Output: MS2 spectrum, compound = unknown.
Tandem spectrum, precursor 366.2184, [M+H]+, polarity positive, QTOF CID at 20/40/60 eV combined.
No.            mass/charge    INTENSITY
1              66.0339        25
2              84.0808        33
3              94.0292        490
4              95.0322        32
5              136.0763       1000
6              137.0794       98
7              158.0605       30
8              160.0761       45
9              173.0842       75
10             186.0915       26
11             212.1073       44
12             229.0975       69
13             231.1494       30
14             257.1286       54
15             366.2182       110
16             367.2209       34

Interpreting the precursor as [M+H]+ gives M = 366.2184 - 1.0073, i.e. 365.2111 Da.
Filtering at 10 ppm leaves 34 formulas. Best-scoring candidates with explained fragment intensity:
C22H27N3O2 +2.2 ppm, 92%
C17H28ClN7 +4.5 ppm, 92%
C15H24FN9O +6.4 ppm, 92%
Fragment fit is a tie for C22H27N3O2 and C17H28ClN7. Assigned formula C22H27N3O2 (+2.2 ppm, RDBE 11).
Interpretation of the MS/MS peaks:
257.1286 C15H17N2O2+, loss of C7H11N
229.0975 C13H13N2O2+, loss of C9H15N
212.1073 C14H14NO+, loss of C8H14N2O
173.0842 C11H11NO+, loss of C11H17N2O
160.0761 C10H10NO+, loss of C12H18N2O
136.0763 C8H10NO+, loss of C14H18N2O
94.0292 C5H4NO+, loss of C17H24N2O
Which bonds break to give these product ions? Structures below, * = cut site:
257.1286 *C(=O)N1CCC(c2c[nH]c3ccc(OC)cc23)CC1
212.1073 *CCC(CC*)c1c[nH]c2ccc(OC)cc12
160.0761 *C(*)c1c[nH]c2ccc(OC)cc12
136.0763 *C(=O)c1cccn1C(C)C
Our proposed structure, c1(C(=O)N2CCC(c3c[nH]c4ccc(OC)cc34)CC2)cccn1C(C)C, matches the formula C22H27N3O2.
